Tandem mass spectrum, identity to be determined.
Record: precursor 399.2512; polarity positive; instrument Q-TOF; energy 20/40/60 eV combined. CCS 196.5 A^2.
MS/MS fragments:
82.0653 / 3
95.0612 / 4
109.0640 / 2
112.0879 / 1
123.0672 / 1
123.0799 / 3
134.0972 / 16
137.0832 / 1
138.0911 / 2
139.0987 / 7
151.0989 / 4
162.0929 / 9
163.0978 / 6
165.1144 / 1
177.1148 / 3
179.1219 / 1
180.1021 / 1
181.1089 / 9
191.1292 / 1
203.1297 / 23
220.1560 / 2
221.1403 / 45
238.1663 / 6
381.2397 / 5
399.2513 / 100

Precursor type [M+H]+; M(neutral) = 399.2512 - 1.0073 = 398.2439 Da.
53 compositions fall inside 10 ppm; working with C21H30N6O2 (+2.3 ppm; RDBE 10).
Interpreting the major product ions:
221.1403 C11H17N4O+, loss of C10H14N2O
203.1297 C11H15N4+, loss of C10H16N2O2
181.1089 C8H13N4O+, loss of C13H18N2O
163.0978 C8H11N4+, loss of C13H20N2O2
162.0929 C10H12NO+, loss of C11H19N5O
139.0987 C6H11N4+, loss of C15H20N2O2
134.0972 C9H12N+, loss of C12H19N5O2
Fragment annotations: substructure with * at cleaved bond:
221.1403 *CC1CC(O)CN1c1cc(N(C)C)ncn1
203.1297 *CC1CC(*)CN1c1cc(N(C)C)ncn1
181.1089 *C(O)CN(*)c1cc(N(C)C)ncn1
162.0929 *C(=O)CCc1cc(C)nc(C)c1
Match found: C21H30N6O2 / Cc1cc(CCC(=O)NCC2CC(O)CN2c2cc(N(C)C)ncn2)cc(C)n1
